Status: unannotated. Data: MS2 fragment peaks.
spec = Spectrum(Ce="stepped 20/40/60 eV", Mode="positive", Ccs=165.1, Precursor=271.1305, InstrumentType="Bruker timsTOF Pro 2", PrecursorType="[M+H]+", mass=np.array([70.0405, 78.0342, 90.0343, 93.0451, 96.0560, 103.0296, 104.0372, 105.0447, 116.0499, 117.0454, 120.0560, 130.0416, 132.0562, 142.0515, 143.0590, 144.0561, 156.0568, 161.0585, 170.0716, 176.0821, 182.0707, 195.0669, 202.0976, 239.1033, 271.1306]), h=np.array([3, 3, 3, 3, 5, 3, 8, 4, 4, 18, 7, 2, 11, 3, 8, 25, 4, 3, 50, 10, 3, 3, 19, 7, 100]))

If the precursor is [M+H]+, then M = 271.1305 - 1.0073 = 270.1232 Da.
At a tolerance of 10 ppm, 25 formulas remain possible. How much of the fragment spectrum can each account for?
C13H14N6O +1.2 ppm, 100%
C10H15FN6O2 -3.1 ppm, 60%
C12H18F4O2 -4.0 ppm, 60%
C8H14F4N6 +6.0 ppm, 54%
C17H18O3 -8.8 ppm, 68%
With C13H14N6O, the peak at m/z 117.0454 becomes C7H5N2+; with C17H18O3 it stays unassigned.
Note: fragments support C13H14N6O best. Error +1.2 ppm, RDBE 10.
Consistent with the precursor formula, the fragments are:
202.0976 C11H12N3O+, loss of C2H3N3
170.0716 C10H8N3+, loss of C3H7N3O
144.0561 C8H6N3+, loss of C5H9N3O
132.0562 C7H6N3+, loss of C6H9N3O
117.0454 C7H5N2+, loss of C6H10N4O
Cleavage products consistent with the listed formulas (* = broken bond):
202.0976 *C1CC(OC)CN1c1ccc(C#N)nc1
170.0716 *C1CC(*)N(c2ccc(C#N)nc2)C1
132.0562 *CN(*)c1ccc(C#N)nc1
The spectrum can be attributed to 5-[(2S,4R)-4-methoxy-2-(1H-1,2,4-triazol-5-yl)pyrrolidin-1-yl]pyridine-2-carbonitrile, C13H14N6O, COC1CC(c2ncn[nH]2)N(c2ccc(C#N)nc2)C1.
